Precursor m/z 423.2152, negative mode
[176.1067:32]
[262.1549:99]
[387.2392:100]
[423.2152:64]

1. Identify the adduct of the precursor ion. [M+Cl]-
2. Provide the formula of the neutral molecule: C21H32N4O3
3. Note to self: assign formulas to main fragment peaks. 387.2392 C21H31N4O3-; 262.1549 C14H20N3O2-; 176.1067 C9H12N4-
4. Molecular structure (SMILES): CC(C)(C)C(=O)Nc1ccc(C(=O)NCCNC(=O)NC2CCCCC2)cc1
5. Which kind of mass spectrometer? Orbitrap ID-X
6. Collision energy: NCE 20/30/60 merged
